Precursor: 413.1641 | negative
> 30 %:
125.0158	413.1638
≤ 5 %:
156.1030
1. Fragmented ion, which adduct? [M-H]-
2. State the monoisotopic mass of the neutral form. 414.1710
3. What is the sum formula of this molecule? C23H27ClN2O3
4. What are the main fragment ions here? 156.1030 C8H14NO2-, 125.0158 C7H6Cl-
5. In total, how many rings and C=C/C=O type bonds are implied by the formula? 11
6. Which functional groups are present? urea; benzene ring; morpholine; aryl chloride
7. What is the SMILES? O=C(NC(Cc1ccccc1Cl)c1ccccc1)N1CCOC2(CCOCC2)C1
8. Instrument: Bruker timsTOF Pro 2
9. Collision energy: stepped 20/40/60 eV
10. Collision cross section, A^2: 200.8
